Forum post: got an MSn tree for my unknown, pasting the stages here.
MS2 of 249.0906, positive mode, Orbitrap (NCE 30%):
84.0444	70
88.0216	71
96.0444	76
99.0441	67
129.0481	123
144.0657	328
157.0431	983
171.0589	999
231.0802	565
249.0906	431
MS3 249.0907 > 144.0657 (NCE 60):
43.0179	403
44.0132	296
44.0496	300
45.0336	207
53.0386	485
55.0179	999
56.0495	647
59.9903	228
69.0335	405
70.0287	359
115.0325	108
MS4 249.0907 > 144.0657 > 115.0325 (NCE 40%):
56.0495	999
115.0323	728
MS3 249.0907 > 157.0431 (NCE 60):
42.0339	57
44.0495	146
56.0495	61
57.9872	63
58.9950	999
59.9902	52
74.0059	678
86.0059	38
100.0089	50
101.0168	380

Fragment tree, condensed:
C9H17N2O4S+ -(C3H7NOS)-> C6H10NO3+
C9H17N2O4S+ -(C3H8O3)-> C6H9N2OS+
Adduct: [M+H]+
Formula: C9H16N2O4S
Class: Carbohydrates and carbohydrate conjugates
Smiles: CCNC1=NC2C(OC(CO)C(O)C2O)S1
